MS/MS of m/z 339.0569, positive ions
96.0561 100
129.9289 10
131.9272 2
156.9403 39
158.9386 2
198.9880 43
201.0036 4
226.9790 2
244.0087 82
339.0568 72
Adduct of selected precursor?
[M+H]+
What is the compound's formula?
C12H15BrN6O
Product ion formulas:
244.0087 C8H11BrN3O+; 198.9880 C7H8BrN2+; 96.0561 C4H6N3+
Detected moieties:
amide, pyrimidine, aryl bromide
Any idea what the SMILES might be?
CC(C)c1ncc(Br)c(C(=O)NC(C)c2nc[nH]n2)n1
MS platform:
Bruker timsTOF Pro 2
Collision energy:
stepped 20/40/60 eV
CCS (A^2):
173.5
